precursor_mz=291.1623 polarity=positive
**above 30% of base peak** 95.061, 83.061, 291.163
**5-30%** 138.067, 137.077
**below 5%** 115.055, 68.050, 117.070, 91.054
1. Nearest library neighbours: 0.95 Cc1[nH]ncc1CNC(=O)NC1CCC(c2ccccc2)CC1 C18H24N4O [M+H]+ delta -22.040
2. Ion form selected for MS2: [M+H]+
3. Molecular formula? C15H19FN4O
4. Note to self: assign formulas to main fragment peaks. 138.067 C6H8N3O+, 95.061 C5H7N2+, 83.061 C4H7N2+
5. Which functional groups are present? urea, benzene ring, pyrazole, aryl fluoride
6. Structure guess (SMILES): Cc1cc(F)ccc1CCNC(=O)NCc1cnn(C)c1
7. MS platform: Bruker timsTOF Pro 2
8. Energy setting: stepped 20/40/60 eV
9. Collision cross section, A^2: 159.7
